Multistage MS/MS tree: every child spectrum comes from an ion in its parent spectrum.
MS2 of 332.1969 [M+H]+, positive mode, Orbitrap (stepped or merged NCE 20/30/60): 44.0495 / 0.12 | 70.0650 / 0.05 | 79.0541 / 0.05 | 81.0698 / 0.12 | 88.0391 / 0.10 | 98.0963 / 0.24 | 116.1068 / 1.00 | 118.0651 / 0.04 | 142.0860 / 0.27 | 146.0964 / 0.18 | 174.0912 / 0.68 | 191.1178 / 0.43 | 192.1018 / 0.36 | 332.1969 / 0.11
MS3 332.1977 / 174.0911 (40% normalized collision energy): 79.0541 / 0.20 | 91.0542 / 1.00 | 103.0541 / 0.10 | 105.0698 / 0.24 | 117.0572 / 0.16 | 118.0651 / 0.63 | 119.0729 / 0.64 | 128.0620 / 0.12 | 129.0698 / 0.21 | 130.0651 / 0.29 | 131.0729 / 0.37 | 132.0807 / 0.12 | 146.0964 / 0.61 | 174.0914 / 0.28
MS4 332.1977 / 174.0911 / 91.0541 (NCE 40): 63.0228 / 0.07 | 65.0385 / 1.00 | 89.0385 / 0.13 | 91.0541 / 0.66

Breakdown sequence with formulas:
C18H26N3O3+, minus C7H14N2O2 gives C11H12NO+, minus C4H5NO gives C7H7+
Assigned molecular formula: C18H25N3O3
2D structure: O=C(NCc1cccc(N2CCCC2=O)c1)N1CCCC(CO)C1
